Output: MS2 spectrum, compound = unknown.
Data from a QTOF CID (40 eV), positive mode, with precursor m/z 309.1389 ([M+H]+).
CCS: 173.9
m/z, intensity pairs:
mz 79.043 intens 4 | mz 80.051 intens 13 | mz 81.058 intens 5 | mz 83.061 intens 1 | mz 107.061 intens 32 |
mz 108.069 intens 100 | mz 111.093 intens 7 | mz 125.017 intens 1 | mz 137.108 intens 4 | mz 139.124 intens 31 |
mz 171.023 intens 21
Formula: C14H20N4O2S
Smiles: CCc1nn(C)c(CC)c1S(=O)(=O)Nc1cnccc1C
